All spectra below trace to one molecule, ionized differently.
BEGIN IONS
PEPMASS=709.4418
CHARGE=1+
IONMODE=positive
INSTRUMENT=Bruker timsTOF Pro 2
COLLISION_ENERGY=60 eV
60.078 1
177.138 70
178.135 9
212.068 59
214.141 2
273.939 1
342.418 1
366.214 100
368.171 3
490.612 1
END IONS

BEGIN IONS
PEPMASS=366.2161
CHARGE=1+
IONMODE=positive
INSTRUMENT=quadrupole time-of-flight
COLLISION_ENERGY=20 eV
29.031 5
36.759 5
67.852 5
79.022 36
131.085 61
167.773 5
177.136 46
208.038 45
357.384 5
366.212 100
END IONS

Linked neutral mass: 343.2263 from 709.4418 as [2M+Na]+, 343.2269 from 366.2161 as [M+Na]+
Formula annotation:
C20H29N3O2
For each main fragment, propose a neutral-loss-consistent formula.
from the [2M+Na]+ precursor, 366.214 C20H29N3NaO2+; 212.068 C11H11NNaO2+; 178.135 C10H16N3+; 177.138 C11H17N2+
Give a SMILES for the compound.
CN1CCC2C(CCCN2C(=O)NCC2CCOc3ccccc32)C1
